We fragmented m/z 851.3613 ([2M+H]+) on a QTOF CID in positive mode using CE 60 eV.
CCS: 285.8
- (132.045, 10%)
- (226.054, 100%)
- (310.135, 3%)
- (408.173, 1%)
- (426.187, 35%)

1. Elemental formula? C23H27N3O3S
2. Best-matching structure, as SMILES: CCS(=O)(=O)NCc1ccc(C(=O)N2CCC(c3cc4ccccc4[nH]3)CC2)cc1
